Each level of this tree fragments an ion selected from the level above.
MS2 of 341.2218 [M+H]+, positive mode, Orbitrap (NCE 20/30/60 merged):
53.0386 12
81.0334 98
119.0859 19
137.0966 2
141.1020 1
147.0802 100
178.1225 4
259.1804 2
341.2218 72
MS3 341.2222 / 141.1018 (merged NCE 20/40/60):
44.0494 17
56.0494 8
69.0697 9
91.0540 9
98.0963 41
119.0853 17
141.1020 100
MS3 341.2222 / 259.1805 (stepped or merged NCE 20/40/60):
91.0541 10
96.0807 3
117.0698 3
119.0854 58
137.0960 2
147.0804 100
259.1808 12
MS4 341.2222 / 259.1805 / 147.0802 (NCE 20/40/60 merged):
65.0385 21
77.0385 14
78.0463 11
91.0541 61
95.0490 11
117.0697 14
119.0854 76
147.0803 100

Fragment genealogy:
C21H29N2O2+, minus C14H16O gives C7H13N2O+
C21H29N2O2+, minus C5H6O gives C16H23N2O+, minus C6H12N2 gives C10H11O+
{"formula": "C21H28N2O2", "smiles": "c1ccc(CN2CCC(CNC(=O)c3c(C)cc(C)cc3C)CC2)o1"}
